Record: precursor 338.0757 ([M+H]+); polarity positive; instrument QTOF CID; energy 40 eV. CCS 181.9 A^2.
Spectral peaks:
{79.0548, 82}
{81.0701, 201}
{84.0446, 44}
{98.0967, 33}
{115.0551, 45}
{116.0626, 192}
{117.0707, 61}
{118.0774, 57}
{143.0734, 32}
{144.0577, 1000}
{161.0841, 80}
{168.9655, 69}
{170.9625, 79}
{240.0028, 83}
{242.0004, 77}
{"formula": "C16H20BrNO2", "smiles": "O=C(NC1CCC(O)CC1)C1CC1c1cccc(Br)c1"}
